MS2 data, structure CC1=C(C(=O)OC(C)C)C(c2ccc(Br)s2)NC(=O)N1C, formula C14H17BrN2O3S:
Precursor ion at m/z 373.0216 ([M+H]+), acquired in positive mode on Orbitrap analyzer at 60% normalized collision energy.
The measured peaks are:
|Mass|Height %|
|:-:|:-:|
|56.0492|100|
|215.9114|44|
|187.9164|20|
|227.9479|8|
|214.9161|6|
|134.0182|6|
|108.9978|5|
|241.9634|5|
|212.9369|5|
|161.0053|4|
|174.9209|4|
|178.0083|3|
|188.9001|3|
|98.0598|2|
|79.0209|2|
